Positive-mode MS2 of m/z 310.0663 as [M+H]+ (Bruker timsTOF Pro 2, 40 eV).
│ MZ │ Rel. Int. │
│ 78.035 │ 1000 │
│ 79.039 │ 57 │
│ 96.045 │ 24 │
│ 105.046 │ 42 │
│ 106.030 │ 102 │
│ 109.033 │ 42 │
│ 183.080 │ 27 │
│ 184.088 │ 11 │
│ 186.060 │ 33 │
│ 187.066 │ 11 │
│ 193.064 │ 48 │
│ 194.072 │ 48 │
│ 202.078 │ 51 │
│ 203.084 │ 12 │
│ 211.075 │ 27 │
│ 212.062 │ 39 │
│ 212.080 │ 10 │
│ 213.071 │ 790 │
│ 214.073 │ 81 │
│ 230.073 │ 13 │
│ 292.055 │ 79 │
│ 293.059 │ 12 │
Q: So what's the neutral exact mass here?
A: 309.0583
Q: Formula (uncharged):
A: C13H12FN3O3S
Q: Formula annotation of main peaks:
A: 292.055 C13H11FN3O2S+, 202.078 C11H9FN3+, 194.072 C12H8N3+
Q: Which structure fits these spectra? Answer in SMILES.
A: c1(NS(C)(=O)=O)cc(NC(=O)c2ccccn2)ccc1F
